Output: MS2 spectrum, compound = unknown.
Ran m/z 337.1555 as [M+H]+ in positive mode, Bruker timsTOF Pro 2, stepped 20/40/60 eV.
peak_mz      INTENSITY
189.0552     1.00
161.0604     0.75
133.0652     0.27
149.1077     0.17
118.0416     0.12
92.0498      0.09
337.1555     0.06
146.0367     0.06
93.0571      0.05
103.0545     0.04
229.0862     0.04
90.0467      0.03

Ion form [M+H]+; neutral M computed as 337.1555 - 1.0073 = 336.1482.
Candidates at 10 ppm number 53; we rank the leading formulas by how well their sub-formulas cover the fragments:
C17H21FN2O4 -0.9 ppm, 98%
C20H20N2O3 +2.5 ppm, 98%
C17H24N2O3S -7.6 ppm, 98%
C18H25O4P -2.4 ppm, 88%
Parsimony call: C20H20N2O3 (+2.5 ppm, RDBE 12) beats C17H21FN2O4, which covers the fragments equally but needs more heteroatom kinds.
So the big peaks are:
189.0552 C11H9O3+, loss of C9H12N2
161.0604 C10H9O2+, loss of C10H12N2O
149.1077 C9H13N2+, loss of C11H8O3
146.0367 C9H6O2+, loss of C11H15N2O
133.0652 C9H9O+, loss of C11H12N2O2
118.0416 C8H6O+, loss of C12H15N2O2
92.0498 C6H6N+, loss of C14H15NO3
Matched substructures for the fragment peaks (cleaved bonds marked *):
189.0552 *C(=O)Cc1coc2cc(OC)ccc12
161.0604 *Cc1coc2cc(OC)ccc12
149.1077 *N(Cc1cccnc1)C1CC1
146.0367 *c1coc2cc(OC)ccc12
Spectrum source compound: COc1ccc2c(CC(=O)N(Cc3cccnc3)C3CC3)coc2c1, C20H20N2O3.
